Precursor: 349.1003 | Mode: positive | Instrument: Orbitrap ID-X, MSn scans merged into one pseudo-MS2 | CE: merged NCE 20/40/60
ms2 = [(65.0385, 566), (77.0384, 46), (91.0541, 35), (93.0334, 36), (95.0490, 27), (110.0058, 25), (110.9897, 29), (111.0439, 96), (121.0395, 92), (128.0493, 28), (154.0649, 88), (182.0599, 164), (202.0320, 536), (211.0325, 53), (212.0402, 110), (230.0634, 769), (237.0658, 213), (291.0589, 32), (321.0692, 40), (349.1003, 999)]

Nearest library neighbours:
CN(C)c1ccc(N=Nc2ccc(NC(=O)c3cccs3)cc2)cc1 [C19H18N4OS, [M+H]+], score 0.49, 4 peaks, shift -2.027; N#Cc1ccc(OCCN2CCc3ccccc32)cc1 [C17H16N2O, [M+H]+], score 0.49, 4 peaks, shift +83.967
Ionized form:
[M+H]+
Which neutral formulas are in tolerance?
C20H16N2O2S (-0.6 ppm), C17H20ClF3S (+1.1 ppm), C17H17FN2O3S (-3.9 ppm); 54 CHNOPSFCl formulas within 5 ppm
Top-ranked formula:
C20H16N2O2S
Fragmentation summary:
321.0692 C18H13N2O2S+, 237.0658 C14H9N2O2+, 211.0325 C12H7N2S+, 77.0384 C6H5+, 65.0385 C5H5+
How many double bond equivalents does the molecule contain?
14
Can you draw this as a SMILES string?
CCOc1ccc(-n2c(-c3cccs3)nc3ccccc3c2=O)cc1
So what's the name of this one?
3-(4-ethoxyphenyl)-2-(2-thienyl)-4(3H)-quinazolinone
